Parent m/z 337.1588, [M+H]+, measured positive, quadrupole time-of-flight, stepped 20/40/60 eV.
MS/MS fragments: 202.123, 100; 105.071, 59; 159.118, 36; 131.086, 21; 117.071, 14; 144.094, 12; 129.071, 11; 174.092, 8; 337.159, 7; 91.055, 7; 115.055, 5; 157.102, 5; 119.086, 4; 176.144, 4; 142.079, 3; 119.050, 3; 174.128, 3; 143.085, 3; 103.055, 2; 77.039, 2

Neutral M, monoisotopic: 336.1508. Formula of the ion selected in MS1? C17H25N2O3S+. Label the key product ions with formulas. 202.123 C13H16NO+, 159.118 C12H15+, 105.071 C8H9+. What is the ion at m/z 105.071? C8H9+. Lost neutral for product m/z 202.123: C4H9NO2S. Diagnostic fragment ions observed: 91.055 = benzyl/tropylium. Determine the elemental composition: C17H24N2O3S. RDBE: 7. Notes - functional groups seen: urea, benzene ring, piperidine. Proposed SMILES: Cc1ccccc1C1CCN(C(=O)NC2CCS(=O)(=O)C2)CC1.
